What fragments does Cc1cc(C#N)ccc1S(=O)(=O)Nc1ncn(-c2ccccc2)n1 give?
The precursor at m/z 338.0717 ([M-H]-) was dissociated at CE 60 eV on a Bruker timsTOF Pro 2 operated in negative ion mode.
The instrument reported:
116.0511  100 C8H6N-;
117.0463  12;
118.0297  2;
131.0370  11;
131.0415  2;
131.0503  3;
132.0472  40;
134.0073  38 C7H4NS-;
141.0456  4;
144.0569  4 C8H6N3-;
156.0574  19;
162.0020  15 C8H4NOS-;
190.0670  3
